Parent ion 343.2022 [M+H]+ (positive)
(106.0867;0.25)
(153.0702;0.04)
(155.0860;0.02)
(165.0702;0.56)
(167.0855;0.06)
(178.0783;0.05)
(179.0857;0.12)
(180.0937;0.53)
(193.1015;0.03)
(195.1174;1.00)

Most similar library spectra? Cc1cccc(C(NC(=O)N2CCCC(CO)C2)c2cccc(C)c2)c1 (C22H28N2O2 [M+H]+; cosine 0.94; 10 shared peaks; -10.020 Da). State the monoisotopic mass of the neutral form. 342.1943. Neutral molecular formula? C20H26N2O3. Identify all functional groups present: alcohol, methoxy, urea, benzene ring. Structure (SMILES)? COCC(O)CNC(=O)NC(c1ccccc1C)c1ccccc1C. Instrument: Bruker timsTOF Pro 2. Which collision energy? stepped 20/40/60 eV. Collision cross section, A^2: 184.7.
